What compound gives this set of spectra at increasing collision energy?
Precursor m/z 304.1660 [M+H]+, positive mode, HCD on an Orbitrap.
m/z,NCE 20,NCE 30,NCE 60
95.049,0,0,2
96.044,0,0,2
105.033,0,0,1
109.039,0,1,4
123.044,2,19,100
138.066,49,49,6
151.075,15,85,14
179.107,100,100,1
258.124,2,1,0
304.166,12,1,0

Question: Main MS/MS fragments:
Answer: 179.107 C11H15O2+, 151.075 C9H11O2+, 138.066 C6H8N3O+
Question: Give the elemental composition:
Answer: C16H21N3O3
Question: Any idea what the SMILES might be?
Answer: CCOc1ccc(CNc2nc(=O)cc(C)[nH]2)cc1OCC
